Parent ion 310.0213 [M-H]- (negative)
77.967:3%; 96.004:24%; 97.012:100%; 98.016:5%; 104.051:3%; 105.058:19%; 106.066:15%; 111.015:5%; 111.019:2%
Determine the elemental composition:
C13H13NO4S2
Identify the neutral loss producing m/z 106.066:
C6H4O4S2
Count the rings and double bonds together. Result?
8
Structure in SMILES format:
Cc1ccc(S(=O)(=O)Nc2ccc(C)c(C(=O)O)c2)s1
What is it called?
2-methyl-5-(5-methylthiophene-2-sulfonamido)benzoic acid
Which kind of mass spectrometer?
Bruker timsTOF Pro 2
Which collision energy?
60 eV
Collision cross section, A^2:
168.4
